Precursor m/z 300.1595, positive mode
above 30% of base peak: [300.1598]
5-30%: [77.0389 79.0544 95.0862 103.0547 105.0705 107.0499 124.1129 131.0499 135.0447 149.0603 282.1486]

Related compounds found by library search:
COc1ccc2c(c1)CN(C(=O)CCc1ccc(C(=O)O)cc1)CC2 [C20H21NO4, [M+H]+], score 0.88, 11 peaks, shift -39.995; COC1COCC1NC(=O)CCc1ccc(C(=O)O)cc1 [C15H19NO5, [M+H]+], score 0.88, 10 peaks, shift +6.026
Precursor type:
[M+H]+
What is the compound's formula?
C18H21NO3
Which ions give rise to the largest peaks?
282.1486 C18H20NO2+; 135.0447 C8H7O2+; 131.0499 C9H7O+; 124.1129 C8H14N+; 105.0705 C8H9+
Annotated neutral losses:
H2O (water) to 282.1486
What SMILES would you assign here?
O=C(O)c1ccc(CCC(=O)N2CC3CC=CCC3C2)cc1
MS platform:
Bruker timsTOF Pro 2
Which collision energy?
stepped 20/40/60 eV
CCS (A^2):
172.9
